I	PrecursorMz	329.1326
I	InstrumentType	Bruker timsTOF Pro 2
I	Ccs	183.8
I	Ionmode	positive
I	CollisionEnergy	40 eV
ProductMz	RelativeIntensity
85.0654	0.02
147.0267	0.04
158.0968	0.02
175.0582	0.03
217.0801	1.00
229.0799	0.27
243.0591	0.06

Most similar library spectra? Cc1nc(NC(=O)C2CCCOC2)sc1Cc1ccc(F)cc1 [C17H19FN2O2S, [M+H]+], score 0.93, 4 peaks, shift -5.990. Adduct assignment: [M+H]+. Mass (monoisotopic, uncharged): 328.1245. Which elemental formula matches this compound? C18H20N2O2S. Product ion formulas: 243.0591 C13H11N2OS+, 229.0799 C13H13N2S+, 217.0801 C12H13N2S+. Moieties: amide, benzene ring, thiazole. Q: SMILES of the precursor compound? O=C(Nc1nc(-c2ccc3c(c2)CCC3)cs1)C1CCCOC1. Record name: N-[4-(2,3-dihydro-1H-inden-5-yl)-1,3-thiazol-2-yl]oxane-3-carboxamide.
